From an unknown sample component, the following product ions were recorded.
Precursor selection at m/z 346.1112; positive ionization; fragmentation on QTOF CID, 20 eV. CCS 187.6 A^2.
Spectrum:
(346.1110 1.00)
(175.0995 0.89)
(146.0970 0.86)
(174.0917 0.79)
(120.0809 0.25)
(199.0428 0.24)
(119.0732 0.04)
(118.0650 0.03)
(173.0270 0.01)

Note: [M+H]+ assumed; M = 346.1112 - 1.0073 = 345.1039 Da.
Accurate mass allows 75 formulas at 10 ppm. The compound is C18H19NO4S (+1.3 ppm, 10 rings plus double bonds).
Identify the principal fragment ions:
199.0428 C9H11O3S+, loss of C9H9NO
175.0995 C11H13NO+, loss of C7H7O3S
174.0917 C11H12NO+, loss of C7H8O3S
146.0970 C10H12N+, loss of C8H8O4S
120.0809 C8H10N+, loss of C10H10O4S
119.0732 C8H9N+, loss of C10H11O4S
Match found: C18H19NO4S / CC(Oc1ccc(S(C)(=O)=O)cc1)C(=O)N1CCc2ccccc21
